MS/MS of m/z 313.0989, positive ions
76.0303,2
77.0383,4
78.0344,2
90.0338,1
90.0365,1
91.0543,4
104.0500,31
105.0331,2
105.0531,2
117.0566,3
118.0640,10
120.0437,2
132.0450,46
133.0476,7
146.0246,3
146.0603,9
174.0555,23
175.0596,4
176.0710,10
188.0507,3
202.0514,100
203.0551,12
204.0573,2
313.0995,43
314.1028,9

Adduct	[M+H-CH3OH]+
Formula	C18H17FN2O4
Fragments	202.0514 C11H8NO3+; 174.0555 C10H8NO2+; 104.0500 C7H6N+
Smiles	COC(=O)CCC(=O)Nc1cccc(C(=O)Nc2cccc(F)c2)c1
Instrument	Bruker timsTOF Pro 2
Collision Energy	stepped 20/40/60 eV
Ccs	182.3
